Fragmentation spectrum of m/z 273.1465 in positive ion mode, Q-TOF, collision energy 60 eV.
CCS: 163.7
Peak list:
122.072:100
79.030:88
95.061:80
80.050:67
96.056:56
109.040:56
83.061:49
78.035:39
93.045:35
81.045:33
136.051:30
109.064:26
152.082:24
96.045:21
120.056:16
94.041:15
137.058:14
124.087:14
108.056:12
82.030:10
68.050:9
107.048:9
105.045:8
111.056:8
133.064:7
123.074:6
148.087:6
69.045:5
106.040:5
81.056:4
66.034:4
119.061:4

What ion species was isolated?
[M+H]+
Neutral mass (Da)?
272.1386
Best-matching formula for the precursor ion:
C13H17N6O+
Interpreted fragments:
122.072 C6H8N3+; 96.056 C4H6N3+; 79.030 C4H3N2+
What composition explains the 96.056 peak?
C4H6N3+
Which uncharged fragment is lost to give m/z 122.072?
C7H9N3O
What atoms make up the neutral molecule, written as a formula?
C13H16N6O
rdbe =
9
Annotated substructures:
methoxy; aniline nitrogen; piperazine; pyrimidine
Proposed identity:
4-methoxy-2-[4-(pyrimidin-2-yl)piperazin-1-yl]pyrimidine
Deduced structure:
COc1ccnc(N2CCN(c3ncccn3)CC2)n1
